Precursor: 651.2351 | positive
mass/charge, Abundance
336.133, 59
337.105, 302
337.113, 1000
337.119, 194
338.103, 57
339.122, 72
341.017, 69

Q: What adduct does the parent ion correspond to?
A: [2M+Na]+
Q: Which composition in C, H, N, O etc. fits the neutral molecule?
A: C15H17F3N2O2
Q: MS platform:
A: Bruker timsTOF Pro 2
Q: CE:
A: stepped 20/40 eV
Q: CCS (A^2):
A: 233.3
